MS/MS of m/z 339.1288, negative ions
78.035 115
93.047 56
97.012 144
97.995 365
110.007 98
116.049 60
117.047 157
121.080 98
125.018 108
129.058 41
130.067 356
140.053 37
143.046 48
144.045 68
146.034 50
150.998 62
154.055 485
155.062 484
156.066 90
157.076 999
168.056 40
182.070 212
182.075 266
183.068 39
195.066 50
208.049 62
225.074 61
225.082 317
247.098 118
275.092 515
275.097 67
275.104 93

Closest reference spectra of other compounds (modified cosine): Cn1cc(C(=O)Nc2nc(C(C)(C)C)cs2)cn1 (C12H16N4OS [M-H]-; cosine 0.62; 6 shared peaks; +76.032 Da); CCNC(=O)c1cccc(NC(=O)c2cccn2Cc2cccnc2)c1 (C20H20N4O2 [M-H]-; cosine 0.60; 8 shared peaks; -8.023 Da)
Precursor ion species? [M-H]-
Formula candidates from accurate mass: C18H20N4OS (+0.9 ppm), C15H26F2O2S2 (+5.4 ppm), C20H18F2N2O (-7.8 ppm); 61 CHNOPSFCl formulas within 10 ppm
Based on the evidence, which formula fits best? C18H20N4OS
Which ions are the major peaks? 157.076 C10H9N2-; 155.062 C10H7N2-; 97.995 C3H2N2S-
In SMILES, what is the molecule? CCC(C)c1csc(NC(=O)c2cccn2Cc2ccncc2)n1
Name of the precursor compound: N-[4-(butan-2-yl)-1,3-thiazol-2-yl]-1-[(pyridin-4-yl)methyl]-1H-pyrrole-2-carboxamide
Instrument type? Bruker timsTOF Pro 2
Which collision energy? 60 eV
Collision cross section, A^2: 184.5
